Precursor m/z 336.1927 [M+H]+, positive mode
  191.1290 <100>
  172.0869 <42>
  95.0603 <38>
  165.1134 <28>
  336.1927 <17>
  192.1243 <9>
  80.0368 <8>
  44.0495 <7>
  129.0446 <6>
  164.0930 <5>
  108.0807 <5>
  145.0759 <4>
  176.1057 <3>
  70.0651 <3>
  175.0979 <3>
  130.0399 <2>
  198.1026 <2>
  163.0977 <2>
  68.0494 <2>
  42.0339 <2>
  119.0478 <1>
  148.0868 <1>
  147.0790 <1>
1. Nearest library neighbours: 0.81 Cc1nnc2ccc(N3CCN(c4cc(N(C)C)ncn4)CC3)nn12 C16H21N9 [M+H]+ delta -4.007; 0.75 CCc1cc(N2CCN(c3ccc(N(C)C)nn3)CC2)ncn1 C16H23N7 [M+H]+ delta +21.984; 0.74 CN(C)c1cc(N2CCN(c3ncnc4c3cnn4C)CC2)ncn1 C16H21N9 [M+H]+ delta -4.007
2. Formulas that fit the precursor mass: C18H21N7 (-1.3 ppm), C17H31ClFNS (+1.3 ppm), C17H25N3O4 (+2.7 ppm), C15H27F2N3OS (+3.4 ppm); 12 CHNOPSFCl formulas within 5 ppm
3. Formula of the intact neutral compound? C18H21N7
4. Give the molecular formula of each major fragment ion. 192.1243 C9H14N5+; 191.1290 C10H15N4+; 176.1057 C9H12N4+; 172.0869 C10H10N3+; 165.1134 C8H13N4+; 129.0446 C8H5N2+; 80.0368 C4H4N2+; 44.0495 C2H6N+
5. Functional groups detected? benzene ring, piperazine, pyrimidine
6. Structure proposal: CN(C)c1cc(N2CCN(c3ncnc4ccccc34)CC2)ncn1
7. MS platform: Orbitrap ID-X, MSn scans merged into one pseudo-MS2
8. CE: stepped or merged NCE 20/30/40/60
